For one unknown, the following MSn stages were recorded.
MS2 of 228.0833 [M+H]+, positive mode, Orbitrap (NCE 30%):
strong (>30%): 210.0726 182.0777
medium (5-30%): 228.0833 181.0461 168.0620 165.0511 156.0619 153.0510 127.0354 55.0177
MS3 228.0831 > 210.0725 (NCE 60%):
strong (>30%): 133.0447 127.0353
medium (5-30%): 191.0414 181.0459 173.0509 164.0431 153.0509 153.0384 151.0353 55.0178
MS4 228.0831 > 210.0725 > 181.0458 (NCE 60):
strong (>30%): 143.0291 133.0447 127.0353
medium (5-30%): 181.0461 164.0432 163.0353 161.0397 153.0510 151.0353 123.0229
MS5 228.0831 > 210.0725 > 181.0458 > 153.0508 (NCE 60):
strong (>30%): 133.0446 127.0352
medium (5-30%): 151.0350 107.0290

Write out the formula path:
C11H12F2NO2+ -(H2O)-> C11H10F2NO+ -(CH3N)-> C10H7F2O+ -(CO)-> C9H7F2+
- what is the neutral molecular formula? C11H11F2NO2
- Enter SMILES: O=C(O)C1CNCC1c1ccc(F)cc1F
- Name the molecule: (3S,4R)-4-(2,4-DIFLUOROPHENYL)PYRROLIDINE-3-CARBOXYLIC ACID
